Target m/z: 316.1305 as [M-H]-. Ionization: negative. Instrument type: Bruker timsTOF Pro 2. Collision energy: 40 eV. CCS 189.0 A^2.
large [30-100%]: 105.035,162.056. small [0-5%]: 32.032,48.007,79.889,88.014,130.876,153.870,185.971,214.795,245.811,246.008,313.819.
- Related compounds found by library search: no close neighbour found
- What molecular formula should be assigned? C16H19N3O4
- Elemental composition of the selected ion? C16H18N3O4-
- Propose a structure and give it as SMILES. Cc1noc(C2(NC(=O)Cc3ccc(O)cc3)CCOCC2)n1
